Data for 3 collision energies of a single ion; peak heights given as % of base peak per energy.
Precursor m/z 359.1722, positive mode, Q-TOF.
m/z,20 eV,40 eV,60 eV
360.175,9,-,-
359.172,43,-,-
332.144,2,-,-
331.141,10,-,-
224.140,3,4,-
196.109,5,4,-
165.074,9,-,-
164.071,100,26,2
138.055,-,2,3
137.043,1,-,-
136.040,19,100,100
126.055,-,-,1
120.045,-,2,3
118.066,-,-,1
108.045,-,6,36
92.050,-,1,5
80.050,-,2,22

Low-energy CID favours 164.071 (C9H10NO2+), whereas high-energy CID favours 136.040 (C7H6NO2+).
Question: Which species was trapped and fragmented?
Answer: [M+H]+
Question: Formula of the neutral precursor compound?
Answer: C18H22N4O4
Question: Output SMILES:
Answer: CCOc1nc(C)ccc1C(=O)N1CC2COCC2(c2nnc(C)o2)C1
